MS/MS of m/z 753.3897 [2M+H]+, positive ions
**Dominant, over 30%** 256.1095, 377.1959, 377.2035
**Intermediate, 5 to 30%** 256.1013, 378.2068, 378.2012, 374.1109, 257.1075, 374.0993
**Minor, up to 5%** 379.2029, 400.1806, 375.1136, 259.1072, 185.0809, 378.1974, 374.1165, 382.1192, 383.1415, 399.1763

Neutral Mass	376.1899
Formula	C22H24N4O2
Smiles	Cc1cccc(C)c1NC(=O)CN(C)C(=O)c1ccc(Cn2cccn2)cc1
Instrument	Bruker timsTOF Pro 2
Collision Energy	20 eV
Ccs	272.2
